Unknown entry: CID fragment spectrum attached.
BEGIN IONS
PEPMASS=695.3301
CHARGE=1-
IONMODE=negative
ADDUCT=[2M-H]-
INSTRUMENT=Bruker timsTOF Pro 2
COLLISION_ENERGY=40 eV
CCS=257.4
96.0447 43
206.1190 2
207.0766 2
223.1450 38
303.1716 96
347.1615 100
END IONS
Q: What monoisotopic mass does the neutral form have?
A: 348.1685
Q: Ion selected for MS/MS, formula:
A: C36H47N4O10-
Q: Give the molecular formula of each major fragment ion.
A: 347.1615 C18H23N2O5-, 303.1716 C17H23N2O3-, 96.0447 C5H6NO-
Q: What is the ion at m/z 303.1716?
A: C17H23N2O3-
Q: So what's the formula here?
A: C18H24N2O5
Q: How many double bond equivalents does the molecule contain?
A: 8
Q: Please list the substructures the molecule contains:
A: carboxylic acid; amide; lactam; furan
Q: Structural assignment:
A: O=C(O)c1ccc(CNC(=O)C2CC(=O)N(C3CCCCCC3)C2)o1
Q: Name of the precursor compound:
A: 5-{[(1-cycloheptyl-5-oxopyrrolidin-3-yl)formamido]methyl}furan-2-carboxylic acid
